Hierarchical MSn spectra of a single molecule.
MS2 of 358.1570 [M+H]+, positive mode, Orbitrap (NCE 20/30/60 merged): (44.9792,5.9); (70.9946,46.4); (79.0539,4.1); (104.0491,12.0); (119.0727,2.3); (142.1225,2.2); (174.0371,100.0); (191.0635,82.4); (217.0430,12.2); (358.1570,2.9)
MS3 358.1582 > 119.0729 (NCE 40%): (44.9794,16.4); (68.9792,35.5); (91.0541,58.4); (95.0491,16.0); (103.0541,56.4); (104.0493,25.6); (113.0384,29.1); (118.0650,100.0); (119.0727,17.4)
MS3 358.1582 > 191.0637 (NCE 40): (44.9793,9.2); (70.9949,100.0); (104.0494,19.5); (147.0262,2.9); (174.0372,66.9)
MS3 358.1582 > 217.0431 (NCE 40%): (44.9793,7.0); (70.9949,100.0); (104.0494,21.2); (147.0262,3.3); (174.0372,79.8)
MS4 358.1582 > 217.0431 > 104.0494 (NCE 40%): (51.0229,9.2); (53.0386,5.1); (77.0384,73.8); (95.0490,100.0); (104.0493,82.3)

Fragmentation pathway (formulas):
C19H24N3O2S+ -(C11H15N2O2S)-> C8H9N+
C19H24N3O2S+ -(C9H13NO2)-> C10H11N2S+
C19H24N3O2S+ -(C8H15NO)-> C11H9N2OS+ -(C4H3NOS)-> C7H6N+
FORMULA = C19H23N3O2S
SMILES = O=C(NCc1csc(-c2ccccc2)n1)NC1CCCC2OCCC12
